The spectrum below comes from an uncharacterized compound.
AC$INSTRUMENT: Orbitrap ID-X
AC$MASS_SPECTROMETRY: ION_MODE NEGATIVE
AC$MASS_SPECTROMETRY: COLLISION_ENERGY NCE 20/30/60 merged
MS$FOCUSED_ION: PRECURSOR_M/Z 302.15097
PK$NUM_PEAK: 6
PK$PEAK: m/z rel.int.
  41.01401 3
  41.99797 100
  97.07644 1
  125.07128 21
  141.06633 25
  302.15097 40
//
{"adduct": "[M-H]-", "formula": "C16H21N3O3", "smiles": "CCCCC(=O)Nc1nonc1-c1ccc(OCC)c(C)c1"}
